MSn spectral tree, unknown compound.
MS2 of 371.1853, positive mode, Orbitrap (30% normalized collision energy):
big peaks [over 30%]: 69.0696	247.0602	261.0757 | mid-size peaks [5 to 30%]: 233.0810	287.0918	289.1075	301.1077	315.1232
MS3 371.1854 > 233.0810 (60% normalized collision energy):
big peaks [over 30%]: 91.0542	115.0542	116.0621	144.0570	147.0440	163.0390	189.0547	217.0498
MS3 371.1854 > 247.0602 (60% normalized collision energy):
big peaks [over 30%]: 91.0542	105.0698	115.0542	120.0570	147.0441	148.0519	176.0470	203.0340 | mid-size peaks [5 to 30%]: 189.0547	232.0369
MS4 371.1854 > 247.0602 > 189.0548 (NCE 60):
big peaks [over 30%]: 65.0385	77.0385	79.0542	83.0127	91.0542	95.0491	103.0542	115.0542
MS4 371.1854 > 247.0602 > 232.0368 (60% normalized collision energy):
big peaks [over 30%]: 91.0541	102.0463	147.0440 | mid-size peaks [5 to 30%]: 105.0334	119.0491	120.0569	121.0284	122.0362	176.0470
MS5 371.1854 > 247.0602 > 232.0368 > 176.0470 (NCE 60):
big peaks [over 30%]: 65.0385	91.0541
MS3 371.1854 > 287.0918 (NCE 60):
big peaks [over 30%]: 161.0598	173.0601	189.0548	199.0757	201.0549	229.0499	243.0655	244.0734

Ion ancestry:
C22H27O5+ -(C9H14O)-> C13H13O4+
C22H27O5+ -(C9H16)-> C13H11O5+ -(C2H2O2)-> C11H9O3+
C22H27O5+ -(C9H16)-> C13H11O5+ -(CH3)-> C12H8O5+ -(C2O2)-> C10H8O3+
C22H27O5+ -(C6H12)-> C16H15O5+
The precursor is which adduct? [M+H]+. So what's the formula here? C22H26O5. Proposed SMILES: COC1=C(C)C(=O)c2c(cc(O)c3c2OC(C)C3(C)CCC=C(C)C)C1=O. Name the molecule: Furaquinocin C.
